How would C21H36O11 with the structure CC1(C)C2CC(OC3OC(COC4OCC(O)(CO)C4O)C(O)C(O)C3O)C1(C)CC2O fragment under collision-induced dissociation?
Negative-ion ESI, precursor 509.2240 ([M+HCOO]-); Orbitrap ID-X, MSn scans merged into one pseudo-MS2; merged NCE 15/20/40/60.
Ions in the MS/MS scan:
strong (>30%): 463.2161 [C21H35O11-] 101.0242 [C4H5O3-] 161.0453 [C6H9O5-] 71.0136 [C3H3O2-] 59.0136 [C2H3O2-] 113.0243 [C5H5O3-] 85.0293 [C4H5O2-] 73.0293 [C3H5O2-]
medium (5-30%): 331.1740 [C16H27O7-] 89.0242 [C3H5O3-] 159.0297 [C6H7O5-] 55.0187 [C3H3O-] 83.0137 [C4H3O2-] 99.0086 [C4H3O3-] 43.0187 [C2H3O-] 125.0242 [C6H5O3-]
